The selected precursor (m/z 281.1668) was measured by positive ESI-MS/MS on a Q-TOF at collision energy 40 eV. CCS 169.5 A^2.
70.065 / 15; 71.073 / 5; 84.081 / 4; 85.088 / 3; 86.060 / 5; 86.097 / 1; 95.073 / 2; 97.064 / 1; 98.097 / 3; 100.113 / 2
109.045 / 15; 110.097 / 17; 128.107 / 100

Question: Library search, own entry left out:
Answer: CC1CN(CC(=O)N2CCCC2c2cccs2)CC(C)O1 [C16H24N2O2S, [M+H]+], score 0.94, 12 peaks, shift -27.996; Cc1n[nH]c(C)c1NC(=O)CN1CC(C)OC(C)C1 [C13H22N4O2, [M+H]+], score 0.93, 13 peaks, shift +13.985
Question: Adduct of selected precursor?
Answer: [M+H]+
Question: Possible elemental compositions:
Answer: C16H25O2P (+1.1 ppm), C12H22F2N2O3 (-1.2 ppm), C15H21FN2O2 (+2.9 ppm), C14H26ClFO2 (-3.6 ppm), C10H24N4O3S (+9.3 ppm); 13 CHNOPSFCl formulas within 10 ppm
Question: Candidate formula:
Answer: C15H21FN2O2
Question: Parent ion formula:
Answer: C15H22FN2O2+
Question: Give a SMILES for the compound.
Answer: CC1CN(CC(=O)NCc2ccccc2F)CC(C)O1
